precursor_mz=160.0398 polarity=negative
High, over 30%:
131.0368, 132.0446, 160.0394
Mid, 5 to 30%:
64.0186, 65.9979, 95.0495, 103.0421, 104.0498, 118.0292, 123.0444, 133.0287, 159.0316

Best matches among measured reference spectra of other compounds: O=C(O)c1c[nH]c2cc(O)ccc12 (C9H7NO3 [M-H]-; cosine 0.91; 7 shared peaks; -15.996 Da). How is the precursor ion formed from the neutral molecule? [M-H]-. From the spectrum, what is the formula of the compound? C9H7NO2. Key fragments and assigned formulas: 132.0446 C8H6NO-. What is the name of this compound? Jineol. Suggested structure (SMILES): Oc1cnc2c(O)cccc2c1. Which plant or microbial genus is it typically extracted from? Scolopendra. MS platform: Orbitrap ID-X. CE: NCE 60%.
